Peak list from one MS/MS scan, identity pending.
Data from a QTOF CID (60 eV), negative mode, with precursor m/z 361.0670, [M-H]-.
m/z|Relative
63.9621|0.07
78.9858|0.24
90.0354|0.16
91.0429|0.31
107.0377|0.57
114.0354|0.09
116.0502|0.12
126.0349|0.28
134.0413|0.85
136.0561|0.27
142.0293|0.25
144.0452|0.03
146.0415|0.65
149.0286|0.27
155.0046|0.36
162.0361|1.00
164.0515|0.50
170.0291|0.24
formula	C17H15FN2O4S
smiles	CS(=O)(=O)c1ccccc1NC(=O)C1CC(=O)Nc2cc(F)ccc21
